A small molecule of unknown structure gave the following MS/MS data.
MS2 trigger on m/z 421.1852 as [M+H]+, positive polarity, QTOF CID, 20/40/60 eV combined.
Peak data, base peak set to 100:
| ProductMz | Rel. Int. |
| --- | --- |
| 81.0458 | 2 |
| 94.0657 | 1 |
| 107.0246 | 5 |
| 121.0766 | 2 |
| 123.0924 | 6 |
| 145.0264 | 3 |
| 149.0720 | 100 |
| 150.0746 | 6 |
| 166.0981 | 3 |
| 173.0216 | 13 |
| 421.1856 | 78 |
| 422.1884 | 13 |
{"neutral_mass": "420.1773", "precursor_ion": "C21H24F3N4O2+", "fragments": "173.0216 C8H4F3O+; 145.0264 C7H4F3+", "formula": "C21H23F3N4O2", "rdbe": "11", "groups": "amide; benzene ring; piperidine; imidazole; trifluoromethyl", "smiles": "O=C(NC1CCN(C(=O)c2ccccc2C(F)(F)F)CC1)c1cnc2n1CCCC2", "name": "N-{1-[2-(trifluoromethyl)benzoyl]piperidin-4-yl}-5H,6H,7H,8H-imidazo[1,2-a]pyridine-3-carboxamide"}
